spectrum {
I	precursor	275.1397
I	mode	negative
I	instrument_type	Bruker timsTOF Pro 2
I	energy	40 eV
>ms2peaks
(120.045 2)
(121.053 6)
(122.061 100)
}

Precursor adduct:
[M-H]-
Molecular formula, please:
C15H20N2O3
Parent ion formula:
C15H19N2O3-
Can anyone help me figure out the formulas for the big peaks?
122.061 C7H8NO-; 121.053 C7H7NO-
Anyone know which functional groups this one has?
amide; phenol; alcohol; secondary amine; benzene ring
Identify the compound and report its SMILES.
Cc1ccc(O)c(NC(=O)C2(C3(O)CNC3)CCC2)c1
Substance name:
N-(2-hydroxy-5-methylphenyl)-1-(3-hydroxyazetidin-3-yl)cyclobutane-1-carboxamide
